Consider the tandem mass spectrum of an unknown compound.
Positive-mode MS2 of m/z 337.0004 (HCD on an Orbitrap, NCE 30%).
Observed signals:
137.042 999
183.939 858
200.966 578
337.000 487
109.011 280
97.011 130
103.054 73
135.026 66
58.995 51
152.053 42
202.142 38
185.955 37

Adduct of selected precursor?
[M+H]+
Elemental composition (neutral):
C14H13BrN2OS
Groups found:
amide; pyridine; thiophene; aryl bromide
Report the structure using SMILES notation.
c1sccc1C1(CNC(=O)c2cncc(Br)c2)CC1
